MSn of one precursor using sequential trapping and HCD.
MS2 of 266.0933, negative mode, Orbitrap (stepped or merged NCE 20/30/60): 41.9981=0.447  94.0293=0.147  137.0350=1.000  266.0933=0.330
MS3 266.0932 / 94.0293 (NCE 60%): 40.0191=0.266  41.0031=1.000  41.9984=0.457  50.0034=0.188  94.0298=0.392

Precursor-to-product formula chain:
C15H12N3O2-, minus C10H8N2O gives C5H4NO-
Which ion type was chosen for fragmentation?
[M-H]-
What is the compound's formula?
C15H13N3O2
SMILES:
O=C(NCc1cc2ccccc2[nH]1)c1cc[nH]c(=O)c1
